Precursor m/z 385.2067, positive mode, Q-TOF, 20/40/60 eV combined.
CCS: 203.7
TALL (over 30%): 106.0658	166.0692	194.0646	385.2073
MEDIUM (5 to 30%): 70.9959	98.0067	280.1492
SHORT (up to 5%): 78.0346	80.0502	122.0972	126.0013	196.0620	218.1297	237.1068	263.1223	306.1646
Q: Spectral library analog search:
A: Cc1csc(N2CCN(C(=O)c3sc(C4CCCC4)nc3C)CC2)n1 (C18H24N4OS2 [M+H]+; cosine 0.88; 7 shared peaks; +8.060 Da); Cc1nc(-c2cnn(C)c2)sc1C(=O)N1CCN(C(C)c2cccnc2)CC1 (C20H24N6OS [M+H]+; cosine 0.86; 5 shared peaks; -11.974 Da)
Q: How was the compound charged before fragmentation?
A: [M+H]+
Q: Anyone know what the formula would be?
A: C21H28N4OS
Q: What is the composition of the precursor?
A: C21H29N4OS+
Q: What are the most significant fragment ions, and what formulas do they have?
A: 194.0646 C10H12NOS+; 166.0692 C9H12NS+; 106.0658 C7H8N+
Q: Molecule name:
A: 1-(2-cyclopentyl-4-methyl-1,3-thiazole-5-carbonyl)-4-[1-(pyridin-2-yl)ethyl]piperazine
Q: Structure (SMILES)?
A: Cc1nc(C2CCCC2)sc1C(=O)N1CCN(C(C)c2ccccn2)CC1
